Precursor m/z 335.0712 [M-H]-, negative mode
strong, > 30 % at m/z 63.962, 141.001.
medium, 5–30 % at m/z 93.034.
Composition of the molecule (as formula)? C15H16N2O5S. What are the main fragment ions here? 141.001 C6H5O2S-, 93.034 C6H5O-, 63.962 O2S-. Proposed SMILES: Cc1cc(C2CCCN2S(=O)(=O)c2ccccc2C(=O)O)on1. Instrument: Orbitrap ID-X. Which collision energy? NCE 60%.
